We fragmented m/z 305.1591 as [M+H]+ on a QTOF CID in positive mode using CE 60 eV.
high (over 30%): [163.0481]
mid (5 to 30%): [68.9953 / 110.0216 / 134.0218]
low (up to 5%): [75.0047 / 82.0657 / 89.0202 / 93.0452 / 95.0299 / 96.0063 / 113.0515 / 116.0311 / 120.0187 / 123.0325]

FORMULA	C13H19F3N4O
GROUPS	lactam, tertiary amine, pyrazole, trifluoromethyl
SMILES	CCC1C(=O)NCCCN1Cc1cc(C(F)(F)F)nn1C
